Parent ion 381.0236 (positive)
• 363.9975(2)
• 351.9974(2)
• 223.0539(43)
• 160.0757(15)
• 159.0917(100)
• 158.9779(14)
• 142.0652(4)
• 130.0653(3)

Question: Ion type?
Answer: [M+H]+
Question: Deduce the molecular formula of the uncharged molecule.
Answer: C15H13ClN4O2S2
Question: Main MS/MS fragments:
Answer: 223.0539 C10H11N2O2S+; 159.0917 C10H11N2+; 158.9779 C5H4ClN2S+; 142.0652 C10H8N+
Question: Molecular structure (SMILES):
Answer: NCCc1cn(S(=O)(=O)c2c(Cl)nc3sccn23)c2ccccc12
Question: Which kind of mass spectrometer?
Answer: Orbitrap ID-X
Question: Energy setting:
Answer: NCE 15
